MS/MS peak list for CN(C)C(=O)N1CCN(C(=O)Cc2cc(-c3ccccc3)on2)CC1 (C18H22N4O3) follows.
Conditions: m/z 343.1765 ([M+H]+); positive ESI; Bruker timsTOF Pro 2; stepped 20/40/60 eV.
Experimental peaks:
"mass/charge","I(rel) (%)","annotation"
"72.0448","51","C3H6NO+"
"77.0390","15","C6H5+"
"91.0550","11",""
"102.0916","7",""
"103.0549","15",""
"105.0343","40",""
"113.0718","39","C5H9N2O+"
"129.0701","9",""
"130.0663","14","C9H8N+"
"158.0606","8","C10H8NO+"
"158.1297","71","C7H16N3O+"
"170.1183","16",""
"186.0556","41","C11H8NO2+"
"200.0713","12","C12H10NO2+"
"298.1190","100","C16H16N3O3+"
"343.1770","50","C18H23N4O3+"
